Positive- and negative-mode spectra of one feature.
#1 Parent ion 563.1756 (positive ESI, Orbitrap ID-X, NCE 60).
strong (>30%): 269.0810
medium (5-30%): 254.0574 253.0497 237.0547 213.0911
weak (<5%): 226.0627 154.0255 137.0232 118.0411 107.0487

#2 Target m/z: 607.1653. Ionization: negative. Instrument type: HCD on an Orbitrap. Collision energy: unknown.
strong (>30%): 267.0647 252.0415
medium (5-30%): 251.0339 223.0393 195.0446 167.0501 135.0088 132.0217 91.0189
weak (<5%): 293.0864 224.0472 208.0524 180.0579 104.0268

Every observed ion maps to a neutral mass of 562.1683 from 563.1756 as [M+H]+, 562.1671 from 607.1653 as [M+HCOO]-.
What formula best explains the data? C27H30O13
Fragment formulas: from the [M+HCOO]- precursor, 267.0647 C16H11O4-; 252.0415 C15H8O4-; 251.0339 C15H7O4-; 223.0393 C14H7O3-; 132.0217 C8H4O2-
How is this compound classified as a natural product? Shikimates and Phenylpropanoids; Isoflavonoids
Proposed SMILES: COc1ccc(-c2coc3cc(OC4OC(COC5OCC(O)(CO)C5O)C(O)C(O)C4O)ccc3c2=O)cc1
Can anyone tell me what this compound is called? 4'-Methoxy-7-[6-O-D-apio-beta-D-furanosyl-beta-D-glucopyranosyloxy]isoflavone
